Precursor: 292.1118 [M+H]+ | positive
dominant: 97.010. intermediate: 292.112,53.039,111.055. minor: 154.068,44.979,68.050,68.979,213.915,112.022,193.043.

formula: C14H17N3O2S
smiles: COc1nccc(C(=O)N(Cc2cccs2)C(C)C)n1
instrument: Orbitrap ID-X
collision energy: NCE 15/20/60 merged
